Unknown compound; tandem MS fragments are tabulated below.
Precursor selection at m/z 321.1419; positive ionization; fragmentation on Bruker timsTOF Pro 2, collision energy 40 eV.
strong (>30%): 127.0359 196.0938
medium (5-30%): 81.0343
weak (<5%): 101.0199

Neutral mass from [M+H]+: 321.1419 - 1.0073 = 320.1346 Da.
Entry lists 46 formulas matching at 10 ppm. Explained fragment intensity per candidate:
C12H16N8O3 +0.3 ppm, 100%
C14H19F3N2O3 -0.5 ppm, 100%
C17H18F2N2O2 +3.1 ppm, 100%
C17H18F2N2O2 or C12H16N8O3? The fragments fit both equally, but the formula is C17H18F2N2O2 (+3.1 ppm, RDBE 9).
Product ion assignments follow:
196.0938 C11H12F2N+, loss of C6H7NO2
127.0359 C7H5F2+, loss of C10H14N2O2
Answer: C17H18F2N2O2, O=C(NCc1ccco1)C1CCCN1Cc1cccc(F)c1F
